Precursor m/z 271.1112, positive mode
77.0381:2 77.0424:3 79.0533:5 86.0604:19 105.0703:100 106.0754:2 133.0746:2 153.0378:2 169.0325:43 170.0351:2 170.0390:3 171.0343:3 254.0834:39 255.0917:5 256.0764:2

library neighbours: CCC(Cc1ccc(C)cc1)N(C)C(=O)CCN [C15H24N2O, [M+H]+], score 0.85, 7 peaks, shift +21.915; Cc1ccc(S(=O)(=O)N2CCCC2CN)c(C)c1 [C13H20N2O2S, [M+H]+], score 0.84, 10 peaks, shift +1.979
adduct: [M+H]+
candidate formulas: C12H18N2O3S (+0.4 ppm), C12H15F5O (-1.4 ppm), C9H17ClF2N4O (-7.3 ppm), C10H17F3N2OS (+9.5 ppm); 30 CHNOPSFCl formulas within 10 ppm
formula: C12H18N2O3S
fragments: 255.0917 C12H17NO3S+, 254.0834 C12H16NO3S+, 169.0325 C8H9O2S+, 105.0703 C8H9+, 86.0604 C4H8NO+
groups: amide, sulfonamide, benzene ring
smiles: Cc1ccc(C)c(S(=O)(=O)NCCCC(N)=O)c1
name: 4-(2,5-dimethylbenzenesulfonamido)butanamide
instrument: Bruker timsTOF Pro 2
collision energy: 20 eV
ccs: 223.9
